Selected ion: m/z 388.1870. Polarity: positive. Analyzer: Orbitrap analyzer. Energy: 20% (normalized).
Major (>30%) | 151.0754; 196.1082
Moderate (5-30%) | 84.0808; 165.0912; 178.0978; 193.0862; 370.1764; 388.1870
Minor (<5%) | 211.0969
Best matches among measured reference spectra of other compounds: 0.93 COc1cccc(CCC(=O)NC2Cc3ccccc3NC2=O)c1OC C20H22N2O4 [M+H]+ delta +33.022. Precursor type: [M+H]+. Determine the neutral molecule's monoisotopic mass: 387.1794. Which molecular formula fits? C20H25N3O5. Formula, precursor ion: C20H26N3O5+. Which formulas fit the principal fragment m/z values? 370.1764 C20H24N3O4+; 196.1082 C9H14N3O2+; 193.0862 C11H13O3+; 178.0978 C9H12N3O+; 151.0754 C9H11O2+. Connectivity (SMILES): COc1cccc(CCC(=O)N2CCC(n3cc(C(=O)O)cn3)CC2)c1OC.
